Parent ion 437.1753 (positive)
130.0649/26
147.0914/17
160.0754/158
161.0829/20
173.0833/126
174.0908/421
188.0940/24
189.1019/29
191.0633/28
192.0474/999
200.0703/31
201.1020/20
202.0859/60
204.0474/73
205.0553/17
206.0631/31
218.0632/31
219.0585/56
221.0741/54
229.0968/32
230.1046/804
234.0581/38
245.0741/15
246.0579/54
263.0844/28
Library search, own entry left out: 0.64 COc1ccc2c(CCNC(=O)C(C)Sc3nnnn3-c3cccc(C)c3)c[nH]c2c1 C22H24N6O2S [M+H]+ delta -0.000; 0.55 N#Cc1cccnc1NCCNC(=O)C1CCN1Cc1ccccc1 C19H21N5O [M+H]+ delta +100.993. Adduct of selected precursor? [M+H]+. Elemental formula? C22H24N6O2S. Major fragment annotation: 202.0859 C12H12NO2+; 174.0908 C11H12NO+; 160.0754 C10H10NO+. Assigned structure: CCc1ccccc1-n1nnnc1SCC(=O)NCCc1c[nH]c2cc(OC)ccc12. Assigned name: 2-[1-(2-ethylphenyl)tetrazol-5-yl]sulfanyl-N-[2-(6-methoxy-1H-indol-3-yl)ethyl]acetamide. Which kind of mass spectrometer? Orbitrap ID-X. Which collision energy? NCE 30.
